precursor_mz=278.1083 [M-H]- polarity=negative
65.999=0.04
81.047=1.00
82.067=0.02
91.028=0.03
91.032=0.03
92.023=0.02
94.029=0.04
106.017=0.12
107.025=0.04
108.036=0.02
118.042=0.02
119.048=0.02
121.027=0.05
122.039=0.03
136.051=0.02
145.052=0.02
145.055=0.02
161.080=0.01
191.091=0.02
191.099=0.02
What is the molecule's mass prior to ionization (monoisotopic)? 279.1154. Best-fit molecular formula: C12H17N5OS. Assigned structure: CCc1nsc(NC2CCOC2c2cnn(C)c2)n1. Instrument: Bruker timsTOF Pro 2. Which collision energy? 60 eV. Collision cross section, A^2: 167.0.
